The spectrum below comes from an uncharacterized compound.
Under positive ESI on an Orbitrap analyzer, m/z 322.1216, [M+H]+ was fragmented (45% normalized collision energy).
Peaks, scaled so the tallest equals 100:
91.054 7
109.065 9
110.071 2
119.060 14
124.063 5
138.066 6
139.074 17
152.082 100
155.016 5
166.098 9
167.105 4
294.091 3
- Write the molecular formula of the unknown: C15H19N3O3S
- Molecular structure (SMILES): c1(OC)cc(C)nc(N(CC)S(=O)(=O)c2ccc(C)cc2)n1
- Which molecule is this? N-ethyl-N-(4-methoxy-6-methylpyrimidin-2-yl)-4-methylbenzenesulfonamide
